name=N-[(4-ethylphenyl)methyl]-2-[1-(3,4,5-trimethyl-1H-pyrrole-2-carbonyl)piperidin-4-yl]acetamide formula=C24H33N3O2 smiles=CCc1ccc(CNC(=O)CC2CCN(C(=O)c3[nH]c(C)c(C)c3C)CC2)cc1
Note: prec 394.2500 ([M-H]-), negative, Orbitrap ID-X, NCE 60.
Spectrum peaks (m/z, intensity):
intense (over 30%) at m/z 259.181 [C16H23N2O-]	151.087 [C8H11N2O-].
moderate (5 to 30%) at m/z 108.081 [C7H10N-]	44.998	41.998 [CNO-].
